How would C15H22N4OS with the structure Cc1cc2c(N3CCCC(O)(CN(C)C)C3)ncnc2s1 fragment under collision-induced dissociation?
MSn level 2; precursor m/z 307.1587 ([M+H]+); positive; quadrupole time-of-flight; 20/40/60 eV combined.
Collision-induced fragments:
ProductMz, RA
149.017, 15
166.044, 6
204.060, 3
216.060, 3
244.091, 72
262.102, 19
289.149, 4
307.159, 100
Collision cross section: 169.7
